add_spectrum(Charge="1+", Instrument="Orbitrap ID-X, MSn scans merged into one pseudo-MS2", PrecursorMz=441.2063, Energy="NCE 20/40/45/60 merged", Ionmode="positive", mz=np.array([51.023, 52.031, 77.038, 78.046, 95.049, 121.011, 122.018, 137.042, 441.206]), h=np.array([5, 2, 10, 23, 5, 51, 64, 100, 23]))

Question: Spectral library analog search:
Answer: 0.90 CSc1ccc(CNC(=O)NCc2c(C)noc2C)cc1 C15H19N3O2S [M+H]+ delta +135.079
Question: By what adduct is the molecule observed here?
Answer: [M+H]+
Question: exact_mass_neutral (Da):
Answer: 440.1994
Question: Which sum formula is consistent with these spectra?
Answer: C22H28N6O2S
Question: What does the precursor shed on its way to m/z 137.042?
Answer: C14H20N6O2
Question: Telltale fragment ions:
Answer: 77.038 = phenyl
Question: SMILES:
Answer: CSc1ccc(CNC(=O)Cn2nc3c(N4CC(C)CC(C)C4)nccn3c2=O)cc1
